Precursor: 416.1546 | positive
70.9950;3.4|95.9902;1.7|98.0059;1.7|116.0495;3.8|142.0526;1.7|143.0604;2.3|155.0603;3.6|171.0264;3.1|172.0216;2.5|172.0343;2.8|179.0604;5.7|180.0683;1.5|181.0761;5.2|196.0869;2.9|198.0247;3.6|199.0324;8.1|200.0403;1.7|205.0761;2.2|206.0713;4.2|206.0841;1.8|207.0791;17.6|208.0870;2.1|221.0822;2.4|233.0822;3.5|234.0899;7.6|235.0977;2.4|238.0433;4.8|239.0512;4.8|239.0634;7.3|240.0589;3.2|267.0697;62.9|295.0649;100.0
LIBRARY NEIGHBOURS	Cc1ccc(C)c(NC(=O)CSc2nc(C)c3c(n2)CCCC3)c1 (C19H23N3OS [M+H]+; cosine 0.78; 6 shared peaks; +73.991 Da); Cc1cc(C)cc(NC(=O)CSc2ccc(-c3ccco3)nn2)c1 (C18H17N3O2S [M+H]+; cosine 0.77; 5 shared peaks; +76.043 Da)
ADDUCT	[M+H]+
NEUTRAL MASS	415.1467
FORMULA	C23H21N5OS
FRAGMENTS	295.0649 C15H11N4OS+, 267.0697 C14H11N4S+, 238.0433 C13H8N3S+, 206.0713 C13H8N3+, 199.0324 C11H7N2S+, 198.0247 C11H6N2S+, 155.0603 C10H7N2+, 116.0495 C8H6N+
SMILES	Cc1ccc(NC(=O)CSc2ccc(-c3ccc(-n4cccn4)cc3)nn2)c(C)c1
INSTRUMENT	Orbitrap ID-X, MSn scans merged into one pseudo-MS2
COLLISION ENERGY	merged NCE 15/20/40/60
